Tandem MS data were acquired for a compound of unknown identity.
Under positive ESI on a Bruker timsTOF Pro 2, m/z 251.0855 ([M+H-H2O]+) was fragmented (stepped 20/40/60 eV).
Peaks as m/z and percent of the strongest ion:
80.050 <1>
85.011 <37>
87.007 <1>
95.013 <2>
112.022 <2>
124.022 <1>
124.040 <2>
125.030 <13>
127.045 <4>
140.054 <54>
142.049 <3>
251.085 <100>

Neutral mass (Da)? 268.0882
Formula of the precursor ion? C12H15N2O2S+
Major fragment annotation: 140.054 C7H10NS+, 127.045 C6H9NS+, 125.030 C6H7NS+
Determine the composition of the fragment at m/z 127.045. C6H9NS+
Which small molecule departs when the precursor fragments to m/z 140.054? C5H5NO2
Anyone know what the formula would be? C12H16N2O3S
RDB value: 6
What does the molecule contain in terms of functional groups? carboxylic acid; amide; thiazole
Which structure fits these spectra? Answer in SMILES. C(CNC(=O)C1CC1C(=O)O)c1csc(CC)n1
